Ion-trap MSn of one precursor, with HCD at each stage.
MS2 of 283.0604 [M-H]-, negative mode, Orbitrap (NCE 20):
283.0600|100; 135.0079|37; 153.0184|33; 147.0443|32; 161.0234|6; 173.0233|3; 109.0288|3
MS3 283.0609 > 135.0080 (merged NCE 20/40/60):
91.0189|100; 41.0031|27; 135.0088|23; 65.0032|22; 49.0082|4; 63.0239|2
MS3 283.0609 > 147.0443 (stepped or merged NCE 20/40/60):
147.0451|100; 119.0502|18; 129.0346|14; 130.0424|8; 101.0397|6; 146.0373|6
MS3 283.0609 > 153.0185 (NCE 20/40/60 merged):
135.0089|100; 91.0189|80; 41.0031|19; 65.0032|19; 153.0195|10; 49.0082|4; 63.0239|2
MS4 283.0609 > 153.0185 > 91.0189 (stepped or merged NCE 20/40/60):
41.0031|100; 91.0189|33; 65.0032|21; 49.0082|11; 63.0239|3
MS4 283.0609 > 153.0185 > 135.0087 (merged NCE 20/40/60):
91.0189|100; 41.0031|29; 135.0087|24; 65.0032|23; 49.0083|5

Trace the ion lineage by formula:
C16H11O5- -(C9H8O2)-> C7H3O3-
C16H11O5- -(C7H4O3)-> C9H7O2-
1. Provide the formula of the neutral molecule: C16H12O5
2. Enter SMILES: O=C1C(=Cc2ccc(O)c(O)c2)COc2cc(O)ccc21
3. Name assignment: Sappanone a
